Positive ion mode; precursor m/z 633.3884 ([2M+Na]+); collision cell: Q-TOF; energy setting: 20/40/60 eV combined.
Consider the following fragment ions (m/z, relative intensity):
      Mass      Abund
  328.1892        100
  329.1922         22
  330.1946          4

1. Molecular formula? C18H27NO3
2. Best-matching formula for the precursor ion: C36H54N2NaO6+
3. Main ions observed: 328.1892 C18H27NNaO3+
4. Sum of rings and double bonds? 6
